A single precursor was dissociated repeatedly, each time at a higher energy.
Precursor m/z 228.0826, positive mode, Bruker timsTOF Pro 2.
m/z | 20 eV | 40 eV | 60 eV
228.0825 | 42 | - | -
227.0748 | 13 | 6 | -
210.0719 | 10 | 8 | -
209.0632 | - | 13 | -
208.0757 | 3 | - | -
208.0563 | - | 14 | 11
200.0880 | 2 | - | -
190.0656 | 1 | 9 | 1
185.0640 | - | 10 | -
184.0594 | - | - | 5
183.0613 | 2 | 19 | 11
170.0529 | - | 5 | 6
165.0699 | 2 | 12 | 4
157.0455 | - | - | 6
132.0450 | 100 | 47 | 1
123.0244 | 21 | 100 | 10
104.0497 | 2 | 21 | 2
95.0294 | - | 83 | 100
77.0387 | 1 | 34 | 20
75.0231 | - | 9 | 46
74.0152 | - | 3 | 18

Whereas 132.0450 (C8H6NO+) is the most intense fragment under gentle conditions, 95.0294 (C6H4F+) prevails under harsh ones.
Adduct: [M+H-CH3OH]+
Formula: C15H14FNO2
Smiles: COCc1cccc(NC(=O)c2ccc(F)cc2)c1
